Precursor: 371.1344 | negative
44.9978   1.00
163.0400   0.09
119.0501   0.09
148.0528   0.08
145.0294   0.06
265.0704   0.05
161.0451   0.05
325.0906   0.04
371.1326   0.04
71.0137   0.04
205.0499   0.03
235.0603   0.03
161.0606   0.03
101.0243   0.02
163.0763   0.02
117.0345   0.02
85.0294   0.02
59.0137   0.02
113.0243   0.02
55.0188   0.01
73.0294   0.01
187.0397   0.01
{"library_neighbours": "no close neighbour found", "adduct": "[M+HCOO]-", "neutral_mass": "326.1366", "candidate_formulas": "C16H22O7 (-1.1 ppm), C11H23ClN4O5 (+1.5 ppm), C9H19FN6O6 (+3.6 ppm); 26 CHNOPSFCl formulas within 5 ppm", "formula": "C16H22O7", "fragments": "163.0400 C9H7O3-; 119.0501 C8H7O-; 44.9978 CHO2-", "rdbe": "6", "class": "Carbohydrates and carbohydrate conjugates", "np_class": "Shikimates and Phenylpropanoids > Phenylpropanoids (C6-C3) > Cinnamic acids and derivatives", "name": "Eugenyl glucoside", "smiles": "C1(O)C(CO)OC(Oc2ccc(CC=C)cc2OC)C(O)C1O", "reported_from": "Sedum sarmentosum, Salvia officinalis, Helichrysum arenarium, among others", "instrument": "Orbitrap ID-X, MSn scans merged into one pseudo-MS2", "collision_energy": "merged NCE 15/20/40/60"}
